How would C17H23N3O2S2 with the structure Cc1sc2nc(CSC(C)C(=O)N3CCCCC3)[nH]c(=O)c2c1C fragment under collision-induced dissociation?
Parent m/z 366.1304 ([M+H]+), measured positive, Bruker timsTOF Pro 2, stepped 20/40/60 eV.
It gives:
# peak_mz|I(rel)|assignment
86.097|201|C5H12N+
142.124|65|C8H16NO+
154.033|87|C7H8NOS+
166.033|698|
172.080|177|C8H14NOS+
193.044|948|C9H9N2OS+
195.060|477|C9H11N2OS+
197.021|92|C8H9N2S2+
225.016|588|C9H9N2OS2+
253.047|484|C11H13N2OS2+
281.042|661|C12H13N2O2S2+
366.131|1000|C17H24N3O2S2+
